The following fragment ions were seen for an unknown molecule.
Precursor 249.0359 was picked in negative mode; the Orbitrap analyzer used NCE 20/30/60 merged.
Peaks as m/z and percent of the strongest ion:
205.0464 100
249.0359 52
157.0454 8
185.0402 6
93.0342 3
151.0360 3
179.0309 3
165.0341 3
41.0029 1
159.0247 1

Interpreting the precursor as [M-H]- gives M = 249.0359 + 1.0073, i.e. 250.0432 Da.
A 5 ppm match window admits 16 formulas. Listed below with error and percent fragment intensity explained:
C7H9F2N4O2P +0.2 ppm, 22%
C7H10N2O8 -2.2 ppm, 82%
C6H5F3N6O2 +2.3 ppm, 22%
C13H8F2O3 -3.9 ppm, 100%
Since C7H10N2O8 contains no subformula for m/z 157.0454, and C13H8F2O3 yields C11H6F-, the latter is preferred.
In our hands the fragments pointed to C13H8F2O3: -3.9 ppm, RDBE 9.
Candidate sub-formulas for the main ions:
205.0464 C12H7F2O-, loss of carbon dioxide (CO2)
185.0402 C12H6FO-, loss of CHFO2
157.0454 C11H6F-, loss of C2HFO3
93.0342 C6H5O-, loss of C7H2F2O2
Fragment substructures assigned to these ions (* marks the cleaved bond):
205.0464 *c1cc(-c2ccc(F)cc2F)ccc1O
93.0342 *c1ccc(O)c(*)c1
Compound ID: diflunisal; molecular formula C13H8F2O3; SMILES O=C(O)c1cc(-c2ccc(F)cc2F)ccc1O
Chemical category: Biphenyls and derivatives
